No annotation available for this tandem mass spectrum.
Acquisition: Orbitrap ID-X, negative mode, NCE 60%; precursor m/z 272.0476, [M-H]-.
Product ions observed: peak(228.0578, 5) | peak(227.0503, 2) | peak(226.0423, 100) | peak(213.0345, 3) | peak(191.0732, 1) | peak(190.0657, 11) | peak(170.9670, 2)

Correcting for [M-H]-, the parent compound comes out at 272.0476 + 1.0073 = 273.0549 Da.
Formula: C15H12ClNO2, -2.9 ppm, RDBE 10 (one of 18 candidates at 5 ppm).
Main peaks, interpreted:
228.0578 C14H11ClN-, loss of carbon dioxide (CO2)
226.0423 C14H9ClN-, loss of formic acid (or H2O + CO) (CH2O2)
213.0345 C13H8ClN-, loss of C2H3O2
190.0657 C14H8N-, loss of CH3ClO2
Matched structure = carprofen, C15H12ClNO2, CC(C(=O)O)c1ccc2c(c1)[nH]c1ccc(Cl)cc12
